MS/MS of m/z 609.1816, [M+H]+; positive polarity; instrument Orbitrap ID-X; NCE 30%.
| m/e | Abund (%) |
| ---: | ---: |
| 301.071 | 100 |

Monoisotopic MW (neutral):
608.1741
Formulas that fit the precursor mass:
C28H32O15 (+0.3 ppm), C31H33N2O7PS (-0.5 ppm), C20H33ClF3N6O8P (+0.8 ppm), C21H29F5N4O11 (-1.6 ppm), C21H34F6O11S (+2.8 ppm); 466 CHNOPSFCl formulas within 5 ppm
Q: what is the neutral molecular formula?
C28H32O15
To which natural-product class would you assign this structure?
Shikimates and Phenylpropanoids / Flavonoids / Flavones
Anyone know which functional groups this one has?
phenol, alcohol, methoxy, glycoside, benzene ring
Resolved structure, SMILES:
c1(-c2ccc(OC)c(O)c2)cc(=O)c2c(O)cc(OC3OC(CO)C(O)C(O)C3OC3OC(C)C(O)C(O)C3O)cc2o1
What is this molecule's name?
Neodiosmin
